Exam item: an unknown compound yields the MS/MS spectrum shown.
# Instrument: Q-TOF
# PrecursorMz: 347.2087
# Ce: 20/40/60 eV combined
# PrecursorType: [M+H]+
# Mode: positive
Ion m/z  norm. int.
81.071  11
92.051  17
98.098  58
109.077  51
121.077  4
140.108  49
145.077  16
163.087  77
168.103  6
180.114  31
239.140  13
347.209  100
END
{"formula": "C18H26N4O3", "smiles": "CC(=O)NC(C(=O)NCCC(=O)Nc1cccc(C)n1)C1CCCC1"}
